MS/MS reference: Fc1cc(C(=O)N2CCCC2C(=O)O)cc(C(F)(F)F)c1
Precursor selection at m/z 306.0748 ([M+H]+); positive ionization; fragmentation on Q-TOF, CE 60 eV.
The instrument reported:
# Strong (> 30 %)
163.017 [C7H3F4+]
# Medium (5–30 %)
191.014 [C10H4FO3+]
# Weak (≤ 5 %)
113.020; 143.011 [C7H2F3+]
Collision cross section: 162.5
